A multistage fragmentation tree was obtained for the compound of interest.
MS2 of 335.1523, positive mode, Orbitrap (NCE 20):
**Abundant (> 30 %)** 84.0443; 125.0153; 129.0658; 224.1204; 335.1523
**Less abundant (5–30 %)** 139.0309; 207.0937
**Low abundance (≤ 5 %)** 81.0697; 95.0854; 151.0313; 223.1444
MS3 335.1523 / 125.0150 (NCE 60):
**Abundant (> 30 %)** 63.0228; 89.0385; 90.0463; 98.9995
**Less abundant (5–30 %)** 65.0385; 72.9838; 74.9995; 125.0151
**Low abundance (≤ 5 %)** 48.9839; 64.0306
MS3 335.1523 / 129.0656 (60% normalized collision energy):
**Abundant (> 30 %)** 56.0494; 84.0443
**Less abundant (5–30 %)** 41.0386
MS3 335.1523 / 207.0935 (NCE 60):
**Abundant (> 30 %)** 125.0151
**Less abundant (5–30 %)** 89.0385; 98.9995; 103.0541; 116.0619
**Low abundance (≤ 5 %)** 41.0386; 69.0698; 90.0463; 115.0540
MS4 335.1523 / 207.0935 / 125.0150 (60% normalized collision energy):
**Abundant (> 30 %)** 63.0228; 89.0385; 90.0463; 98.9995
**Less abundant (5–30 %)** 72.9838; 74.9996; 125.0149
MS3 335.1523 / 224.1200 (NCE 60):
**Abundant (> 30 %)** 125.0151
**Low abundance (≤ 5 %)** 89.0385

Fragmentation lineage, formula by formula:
C18H24ClN2O2+, minus C11H18N2O2 gives C7H6Cl+
C18H24ClN2O2+, minus C13H15Cl gives C5H9N2O2+
C18H24ClN2O2+, minus C5H8N2O2 gives C13H16Cl+, minus C6H10 gives C7H6Cl+
C18H24ClN2O2+, minus C5H5NO2 gives C13H19ClN+
- Which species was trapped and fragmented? [M+H]+
- Elemental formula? C18H23ClN2O2
- Report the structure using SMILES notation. O=C1CCC(C(=O)NCC2(c3ccc(Cl)cc3)CCCCC2)N1
